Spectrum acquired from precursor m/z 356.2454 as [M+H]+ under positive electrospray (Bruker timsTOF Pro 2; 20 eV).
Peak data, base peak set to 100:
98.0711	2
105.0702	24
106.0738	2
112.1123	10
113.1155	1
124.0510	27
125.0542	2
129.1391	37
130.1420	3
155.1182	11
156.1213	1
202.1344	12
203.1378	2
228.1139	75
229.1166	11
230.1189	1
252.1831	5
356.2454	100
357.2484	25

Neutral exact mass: 355.2372. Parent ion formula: C20H30N5O+. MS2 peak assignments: 228.1139 C13H14N3O+, 129.1391 C7H17N2+, 124.0510 C5H6N3O+. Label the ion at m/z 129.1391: C7H17N2+. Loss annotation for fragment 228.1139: C7H16N2. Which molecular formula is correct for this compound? C20H29N5O. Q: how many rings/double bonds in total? 9. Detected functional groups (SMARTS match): tertiary amine; urea; benzene ring; piperidine; pyrazole. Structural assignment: Cc1cn(C(C)c2ccccc2)nc1NC(=O)NCC1CCN(C)CC1.
